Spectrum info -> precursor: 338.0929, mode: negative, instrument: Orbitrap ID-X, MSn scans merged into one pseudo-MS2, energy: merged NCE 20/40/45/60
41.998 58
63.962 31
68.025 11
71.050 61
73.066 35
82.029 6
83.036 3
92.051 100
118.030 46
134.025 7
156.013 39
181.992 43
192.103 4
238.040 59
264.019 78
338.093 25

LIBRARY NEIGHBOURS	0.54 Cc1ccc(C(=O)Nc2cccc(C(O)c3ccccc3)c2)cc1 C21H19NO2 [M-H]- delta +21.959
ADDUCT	[M-H]-
FORMULA	C13H17N5O4S
FRAGMENTS	264.019 C9H6N5O3S-, 238.040 C8H8N5O2S-, 181.992 C7H4NO3S-, 156.013 C6H6NO2S-, 118.030 C7H4NO-, 92.051 C6H6N-, 71.050 C4H7O-, 41.998 CNO-
SMILES	CCCCOC(=O)Nc1ccc(S(=O)(=O)Nn2cnnc2)cc1
